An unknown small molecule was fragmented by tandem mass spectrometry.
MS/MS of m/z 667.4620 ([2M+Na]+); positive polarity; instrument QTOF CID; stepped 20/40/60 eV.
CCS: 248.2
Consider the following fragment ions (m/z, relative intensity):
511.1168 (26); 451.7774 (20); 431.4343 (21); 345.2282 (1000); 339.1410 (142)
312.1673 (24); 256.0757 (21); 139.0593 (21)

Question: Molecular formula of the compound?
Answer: C17H30N4O2
Question: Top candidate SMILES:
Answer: Cc1nn(C)c(C)c1CCNC(=O)N1CCC(OCC(C)C)C1
